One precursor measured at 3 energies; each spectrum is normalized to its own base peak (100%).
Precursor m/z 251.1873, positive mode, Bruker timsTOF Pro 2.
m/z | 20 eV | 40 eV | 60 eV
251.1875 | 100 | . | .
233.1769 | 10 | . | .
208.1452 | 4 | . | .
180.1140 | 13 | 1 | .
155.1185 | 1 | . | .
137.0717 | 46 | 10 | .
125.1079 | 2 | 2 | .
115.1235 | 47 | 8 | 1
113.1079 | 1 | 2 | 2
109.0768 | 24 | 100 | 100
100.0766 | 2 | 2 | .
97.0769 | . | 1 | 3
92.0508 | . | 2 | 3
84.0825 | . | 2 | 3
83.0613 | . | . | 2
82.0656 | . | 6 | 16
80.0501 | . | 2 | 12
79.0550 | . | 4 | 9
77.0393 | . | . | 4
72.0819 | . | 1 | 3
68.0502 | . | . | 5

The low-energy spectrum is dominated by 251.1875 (C13H23N4O+), the high-energy spectrum by 109.0768 (C6H9N2+).
ADDUCT	[M+H]+
FRAGMENTS	233.1769 C13H21N4+, 180.1140 C9H14N3O+, 137.0717 C7H9N2O+, 115.1235 C6H15N2+, 109.0768 C6H9N2+, 82.0656 C5H8N+, 80.0501 C5H6N+
FORMULA	C13H22N4O
SMILES	CCN1CCN(C(=O)Cn2nc(C)cc2C)CC1
